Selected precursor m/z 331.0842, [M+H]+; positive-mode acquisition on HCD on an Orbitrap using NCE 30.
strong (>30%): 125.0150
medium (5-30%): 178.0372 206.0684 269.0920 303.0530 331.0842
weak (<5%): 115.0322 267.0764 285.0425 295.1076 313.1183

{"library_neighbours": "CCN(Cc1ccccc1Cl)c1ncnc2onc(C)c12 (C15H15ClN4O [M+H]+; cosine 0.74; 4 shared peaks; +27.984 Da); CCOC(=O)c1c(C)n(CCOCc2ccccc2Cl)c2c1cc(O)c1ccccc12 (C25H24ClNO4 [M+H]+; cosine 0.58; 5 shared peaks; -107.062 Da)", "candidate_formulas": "C15H17ClF2N2S (+0.1 ppm), C17H15ClN2O3 (-0.6 ppm), C10H15ClN8OS (-2.7 ppm), C9H12FN8O3P (+4.6 ppm); 40 CHNOPSFCl formulas within 5 ppm", "formula": "C17H15ClN2O3", "precursor_ion": "C17H16ClN2O3+", "fragments": "303.0530 C15H12ClN2O3+, 206.0684 C10H10N2O3+, 125.0150 C7H6Cl+", "diagnostic_ions": "125.0150 = chlorobenzyl", "smiles": "c1(Cl)ccc(COc2cccn3cc(C(=O)OCC)nc23)cc1", "name": "ethyl 8-[(4-chlorobenzyl)oxy]imidazo[1,2-a]pyridine-2-carboxylate"}
